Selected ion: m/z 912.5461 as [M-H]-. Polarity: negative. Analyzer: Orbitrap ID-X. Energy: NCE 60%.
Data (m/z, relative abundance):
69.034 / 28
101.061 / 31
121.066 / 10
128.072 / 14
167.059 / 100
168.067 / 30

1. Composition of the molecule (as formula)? C51H79NO13
2. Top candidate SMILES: COC(CC1CCC(C)C(O)(C(=O)C(=O)N2CCCCC2C(=O)O)O1)C(C)=CC=CC=CC(C)CC(C)C(=O)C(OC)C(O)C(C)=CC(C)C(=O)C=CC(C)CC1CCC(O)C(OC)C1
3. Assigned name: Seco Rapamycin
